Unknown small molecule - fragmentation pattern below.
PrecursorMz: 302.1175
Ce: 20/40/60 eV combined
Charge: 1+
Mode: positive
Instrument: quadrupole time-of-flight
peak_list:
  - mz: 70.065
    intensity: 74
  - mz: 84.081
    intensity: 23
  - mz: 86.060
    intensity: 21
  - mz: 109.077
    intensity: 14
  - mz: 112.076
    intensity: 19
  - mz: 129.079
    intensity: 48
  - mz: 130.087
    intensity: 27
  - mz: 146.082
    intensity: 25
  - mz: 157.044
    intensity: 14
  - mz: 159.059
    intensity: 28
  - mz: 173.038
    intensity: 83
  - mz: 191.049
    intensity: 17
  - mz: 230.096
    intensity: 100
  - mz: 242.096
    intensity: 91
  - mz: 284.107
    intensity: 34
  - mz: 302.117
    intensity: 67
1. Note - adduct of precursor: [M+H]+
2. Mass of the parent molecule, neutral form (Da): 301.1096
3. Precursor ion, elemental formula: C12H20N3O4S+
4. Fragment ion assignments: 284.107 C12H18N3O3S+; 242.096 C10H16N3O2S+; 230.096 C9H16N3O2S+; 173.038 C6H9N2O2S+; 130.087 C6H12NO2+; 129.079 C6H11NO2+; 84.081 C5H10N+; 70.065 C4H8N+
5. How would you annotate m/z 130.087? C6H12NO2+
6. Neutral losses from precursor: H2O (water) to 284.107, C2H4O2 (acetic acid) to 242.096
7. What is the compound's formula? C12H19N3O4S
8. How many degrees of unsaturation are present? 5
9. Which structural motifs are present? carboxylic acid, sulfonamide, imidazole
10. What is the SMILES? CC(C)c1ncc(S(=O)(=O)N(CCC(=O)O)C2CC2)[nH]1
